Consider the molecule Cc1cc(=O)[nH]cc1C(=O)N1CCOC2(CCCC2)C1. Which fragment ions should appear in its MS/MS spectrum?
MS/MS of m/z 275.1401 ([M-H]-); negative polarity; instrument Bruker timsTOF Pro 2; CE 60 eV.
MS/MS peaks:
above 30% of base peak at m/z 108.0457 [C6H6NO-] / 107.0385 [C6H5NO-].
5-30% at m/z 106.0297 [C6H4NO-].
below 5% at m/z 163.0513 [C8H7N2O2-].
Collision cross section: 169.9
